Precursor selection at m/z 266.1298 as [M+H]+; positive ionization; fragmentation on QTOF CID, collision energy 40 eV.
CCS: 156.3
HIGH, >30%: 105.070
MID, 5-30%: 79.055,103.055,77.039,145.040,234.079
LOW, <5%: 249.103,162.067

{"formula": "C16H15N3O", "smiles": "O=c1[nH]c(NCCc2ccccc2)nc2ccccc12"}
